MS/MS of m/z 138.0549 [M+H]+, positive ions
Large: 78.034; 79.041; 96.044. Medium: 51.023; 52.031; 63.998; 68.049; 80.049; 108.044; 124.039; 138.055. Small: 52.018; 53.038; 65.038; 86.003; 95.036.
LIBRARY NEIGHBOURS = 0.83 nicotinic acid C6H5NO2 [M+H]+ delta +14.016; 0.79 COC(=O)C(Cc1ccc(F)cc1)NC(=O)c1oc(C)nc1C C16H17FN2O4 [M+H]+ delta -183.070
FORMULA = C7H7NO2
PRECURSOR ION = C7H8NO2+
NEUTRAL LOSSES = CH2O (formaldehyde) to 108.044
SMILES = COC(=O)c1cccnc1
NAME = Methyl nicotinate
REPORTED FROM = Annona muricata
INSTRUMENT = Orbitrap ID-X
COLLISION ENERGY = 60% (normalized)
